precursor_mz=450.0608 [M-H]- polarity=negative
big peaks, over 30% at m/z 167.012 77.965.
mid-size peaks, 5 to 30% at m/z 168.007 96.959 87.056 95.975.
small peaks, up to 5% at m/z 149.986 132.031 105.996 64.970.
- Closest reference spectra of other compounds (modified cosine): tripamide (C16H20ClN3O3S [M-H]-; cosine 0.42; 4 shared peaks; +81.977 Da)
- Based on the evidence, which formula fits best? C13H18ClN7O7S
- Formula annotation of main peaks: 96.959 HO4S-; 95.975 H2NO3S-; 87.056 C3H7N2O-; 77.965 NO2S-
- Elucidated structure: CC(N)C(=O)NS(=O)(=O)OCC1OC(n2cnc3c(N)nc(Cl)nc32)C(O)C1O
- Exam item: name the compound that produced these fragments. Ascamycin
- Exam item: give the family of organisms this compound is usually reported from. Streptomycetaceae
- Instrument: Orbitrap ID-X
- Which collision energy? NCE 60
